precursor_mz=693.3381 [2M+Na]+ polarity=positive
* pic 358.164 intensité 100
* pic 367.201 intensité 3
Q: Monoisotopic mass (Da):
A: 335.1746
Q: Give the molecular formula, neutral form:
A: C19H21N5O
Q: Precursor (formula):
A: C38H42N10NaO2+
Q: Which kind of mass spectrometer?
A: Bruker timsTOF Pro 2
Q: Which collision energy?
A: 60 eV
Q: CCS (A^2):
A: 264.4
